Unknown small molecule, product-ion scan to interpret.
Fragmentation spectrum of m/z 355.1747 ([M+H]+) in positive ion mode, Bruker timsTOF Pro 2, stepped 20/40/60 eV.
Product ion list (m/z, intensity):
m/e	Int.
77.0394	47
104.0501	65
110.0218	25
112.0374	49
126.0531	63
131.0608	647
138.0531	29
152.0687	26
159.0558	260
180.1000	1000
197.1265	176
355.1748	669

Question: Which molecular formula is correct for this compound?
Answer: C17H21F3N4O
Question: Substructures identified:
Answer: amide, tertiary amine, benzene ring, piperidine, pyrazole, trifluoromethyl
Question: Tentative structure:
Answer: O=C(Cc1n[nH]c2ccccc12)NCC1CCN(CC(F)(F)F)CC1
